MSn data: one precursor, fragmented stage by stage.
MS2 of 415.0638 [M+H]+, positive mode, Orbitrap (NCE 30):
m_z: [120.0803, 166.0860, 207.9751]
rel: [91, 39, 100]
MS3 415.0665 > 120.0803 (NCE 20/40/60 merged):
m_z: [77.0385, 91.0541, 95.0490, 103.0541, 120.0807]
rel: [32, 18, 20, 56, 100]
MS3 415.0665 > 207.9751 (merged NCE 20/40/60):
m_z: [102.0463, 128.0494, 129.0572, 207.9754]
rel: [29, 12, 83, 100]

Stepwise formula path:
C20H20BrN2O3+ -(C12H10BrNO3)-> C8H10N+
C20H20BrN2O3+ -(C11H13NO3)-> C9H7BrN+
- Neutral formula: C20H19BrN2O3
- What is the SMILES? O=C(CCn1ccc2cc(Br)ccc21)NC(Cc1ccccc1)C(=O)O
